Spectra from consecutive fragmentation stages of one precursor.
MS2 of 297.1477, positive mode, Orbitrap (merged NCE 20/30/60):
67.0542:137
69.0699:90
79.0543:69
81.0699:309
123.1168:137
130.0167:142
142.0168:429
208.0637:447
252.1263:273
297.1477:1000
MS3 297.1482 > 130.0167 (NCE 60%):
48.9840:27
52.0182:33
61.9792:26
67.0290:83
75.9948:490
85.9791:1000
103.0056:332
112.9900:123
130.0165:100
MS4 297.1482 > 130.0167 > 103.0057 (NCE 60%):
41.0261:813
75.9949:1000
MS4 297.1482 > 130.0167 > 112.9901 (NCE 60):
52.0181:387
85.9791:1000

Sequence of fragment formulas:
C14H22ClN4O+ -(C10H17NO)-> C4H5ClN3+ -(CHN)-> C3H4ClN2+
C14H22ClN4O+ -(C10H17NO)-> C4H5ClN3+ -(H3N)-> C4H2ClN2+
{"adduct": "[M+H]+", "formula": "C14H21ClN4O", "smiles": "c1ncnc(N2CCCC(CC(C)(C)C(N)=O)C2)c1Cl"}
